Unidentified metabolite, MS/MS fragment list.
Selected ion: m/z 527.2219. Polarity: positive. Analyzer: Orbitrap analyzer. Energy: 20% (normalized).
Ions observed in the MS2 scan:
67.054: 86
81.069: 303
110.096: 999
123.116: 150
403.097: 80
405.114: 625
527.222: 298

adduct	[M]+
fragments	405.114 C21H23Cl2N2O2+, 403.097 C21H21Cl2N2O2+, 123.116 C9H15+, 110.096 C7H12N+, 81.069 C6H9+, 67.054 C5H7+
formula	C30H37Cl2N2O2+
class	1-benzopyrans
smiles	CC[N+]1(CC2=CCCCCCC2)CCC(NC(=O)C2c3cc(Cl)ccc3Oc3ccc(Cl)cc32)CC1
